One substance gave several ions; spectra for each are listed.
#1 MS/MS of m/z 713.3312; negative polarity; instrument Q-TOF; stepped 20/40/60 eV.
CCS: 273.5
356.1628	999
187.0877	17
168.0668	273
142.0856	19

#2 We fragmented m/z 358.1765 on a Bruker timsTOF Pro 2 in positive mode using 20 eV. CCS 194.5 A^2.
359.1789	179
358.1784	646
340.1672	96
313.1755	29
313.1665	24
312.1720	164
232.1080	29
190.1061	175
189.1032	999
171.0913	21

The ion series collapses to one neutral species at 357.1692 from 713.3312 as [2M-H]-, 357.1692 from 358.1765 as [M+H]+.
{"formula": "C19H23N3O4", "fragments": "from the [M+H]+ precursor, 340.1672 C19H22N3O3+; 312.1720 C18H22N3O2+; 189.1032 C11H13N2O+", "smiles": "N#Cc1cccc(C2CN(C(=O)NC3CCC(C(=O)O)CC3)CCO2)c1"}
